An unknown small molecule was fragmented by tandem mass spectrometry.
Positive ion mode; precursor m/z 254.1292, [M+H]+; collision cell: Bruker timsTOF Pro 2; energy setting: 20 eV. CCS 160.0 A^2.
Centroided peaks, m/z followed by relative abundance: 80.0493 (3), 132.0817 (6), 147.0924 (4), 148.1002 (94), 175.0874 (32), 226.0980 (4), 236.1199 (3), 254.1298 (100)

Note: [M+H]+ assumed; M = 254.1292 - 1.0073 = 253.1219 Da.
Within 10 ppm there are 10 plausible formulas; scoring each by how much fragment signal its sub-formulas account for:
C7H17ClFN7 +0.5 ppm, 92%
C15H15N3O +1.6 ppm, 98%
C12H16FN3O2 -2.9 ppm, 95%
C13H20NO2P -4.9 ppm, 4%
C8H12FN9 +7.7 ppm, 70%
Equal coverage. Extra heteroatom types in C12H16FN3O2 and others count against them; C15H15N3O stands (+1.6 ppm, RDBE 10).
Fragments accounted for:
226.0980 C13H12N3O+, loss of ethylene (C2H4)
175.0874 C10H11N2O+, loss of C5H5N
148.1002 C9H12N2+, loss of C6H4NO
147.0924 C9H11N2+, loss of C6H5NO
132.0817 C9H10N+, loss of C6H6N2O
Matched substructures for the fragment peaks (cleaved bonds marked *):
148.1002 *N1CCCC1c1ccncc1
147.0924 *N1CCCC1c1ccncc1
132.0817 *CCCC(*)c1ccncc1
The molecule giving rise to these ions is O=C(c1ccccn1)N1CCCC1c1ccncc1 (C15H15N3O).
